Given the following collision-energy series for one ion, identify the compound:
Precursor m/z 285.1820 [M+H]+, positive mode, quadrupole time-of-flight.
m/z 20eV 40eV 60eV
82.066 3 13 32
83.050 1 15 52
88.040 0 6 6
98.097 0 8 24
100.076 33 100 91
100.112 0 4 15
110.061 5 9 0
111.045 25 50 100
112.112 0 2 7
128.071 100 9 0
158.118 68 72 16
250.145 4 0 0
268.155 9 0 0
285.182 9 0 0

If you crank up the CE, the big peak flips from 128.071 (C6H10NO2+) to 111.045 (C6H7O2+).
FORMULA	C14H24N2O4
SMILES	NC(=O)CCCCC(=O)OCC(=O)N1CCCCC1C
